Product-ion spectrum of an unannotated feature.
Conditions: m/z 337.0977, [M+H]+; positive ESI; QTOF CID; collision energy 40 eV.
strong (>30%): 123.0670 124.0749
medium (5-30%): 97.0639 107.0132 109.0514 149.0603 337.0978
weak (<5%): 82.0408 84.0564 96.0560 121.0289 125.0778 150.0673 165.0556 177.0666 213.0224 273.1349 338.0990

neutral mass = 336.0892
precursor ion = C14H17N4O4S+
fragments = 149.0603 C9H9O2+, 123.0670 C5H7N4+, 109.0514 C4H5N4+
formula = C14H16N4O4S
groups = aniline nitrogen; sulfonamide; benzene ring
smiles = O=S(=O)(c1ccc2c(c1)OCCCO2)N1CCCn2ncnc21
name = 4-(3,4-dihydro-2H-1,5-benzodioxepine-7-sulfonyl)-4H,5H,6H,7H-[1,2,4]triazolo[1,5-a]pyrimidine
